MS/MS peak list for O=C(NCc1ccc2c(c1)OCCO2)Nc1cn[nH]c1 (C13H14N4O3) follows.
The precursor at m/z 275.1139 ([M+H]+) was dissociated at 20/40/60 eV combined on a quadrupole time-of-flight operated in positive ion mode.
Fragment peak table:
#m/z,интенсивность [%]
77.039,14
82.041,2
91.054,4
93.070,2
103.055,2
105.034,6
110.035,39
121.065,7
123.044,16
131.050,3
139.061,3
149.060,100
275.114,11
Collision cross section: 172.2
